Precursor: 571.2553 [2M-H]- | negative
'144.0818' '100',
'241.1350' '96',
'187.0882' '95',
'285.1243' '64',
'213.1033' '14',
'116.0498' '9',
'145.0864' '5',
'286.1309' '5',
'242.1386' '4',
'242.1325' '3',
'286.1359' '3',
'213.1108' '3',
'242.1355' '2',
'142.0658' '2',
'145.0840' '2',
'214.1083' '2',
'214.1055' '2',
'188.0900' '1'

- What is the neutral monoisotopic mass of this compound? 286.1317
- Elemental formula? C16H18N2O3
- Which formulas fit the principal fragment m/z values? 241.1350 C15H17N2O-, 187.0882 C11H11N2O-, 144.0818 C10H10N-
- Candidate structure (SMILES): CCn1cc(C(=O)N2CCC(C(=O)O)C2)c2ccccc21
- Name: 1-(1-ethyl-1H-indole-3-carbonyl)pyrrolidine-3-carboxylic acid
- Instrument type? Bruker timsTOF Pro 2
- CE: 60 eV
- CCS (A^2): 229.2
